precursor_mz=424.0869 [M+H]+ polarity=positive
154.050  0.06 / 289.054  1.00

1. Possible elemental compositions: C10H18ClF3N7O4P (-0.5 ppm), C10H18F5NO11 (-0.9 ppm), C23H19ClNO3P (+1.2 ppm), C22H15ClFN3O3 (+2.4 ppm); 118 CHNOPSFCl formulas within 5 ppm
2. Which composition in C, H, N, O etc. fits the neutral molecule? C22H15ClFN3O3
3. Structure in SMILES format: Cc1ccc(C(=O)Nc2ccc(Oc3ccnc4cc(Cl)ccc34)c(F)c2)c(=O)[nH]1
4. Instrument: Orbitrap ID-X
5. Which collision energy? NCE 45
